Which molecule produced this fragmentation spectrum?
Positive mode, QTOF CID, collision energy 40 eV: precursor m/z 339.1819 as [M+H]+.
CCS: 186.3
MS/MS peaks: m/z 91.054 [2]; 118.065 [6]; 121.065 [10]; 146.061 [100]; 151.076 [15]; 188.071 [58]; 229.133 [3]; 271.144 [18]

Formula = C19H22N4O2
Smiles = n1cccn1CC1CCCN1C(=O)c1ccc2c(c1)CCN2C(C)=O
